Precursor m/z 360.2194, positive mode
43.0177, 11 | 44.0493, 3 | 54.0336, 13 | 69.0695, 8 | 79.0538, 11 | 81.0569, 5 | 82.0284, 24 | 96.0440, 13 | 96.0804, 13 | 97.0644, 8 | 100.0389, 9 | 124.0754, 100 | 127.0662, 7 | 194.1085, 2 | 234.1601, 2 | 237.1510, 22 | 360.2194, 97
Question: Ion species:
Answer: [M+H]+
Question: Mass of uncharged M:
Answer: 359.2121
Question: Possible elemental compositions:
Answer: C19H26FN5O (0.0 ppm), C22H25N5 (+3.1 ppm), C16H32F3NO2S (+4.3 ppm), C14H29N7O2S (+5.0 ppm); 15 CHNOPSFCl formulas within 5 ppm
Question: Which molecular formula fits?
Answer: C19H26FN5O
Question: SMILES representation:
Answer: Fc1c(CC)ncnc1N1CC2CN(Cc3ncoc3C(C)C)CC2C1
Question: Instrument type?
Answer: Orbitrap ID-X
Question: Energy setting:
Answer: merged NCE 20/45/60
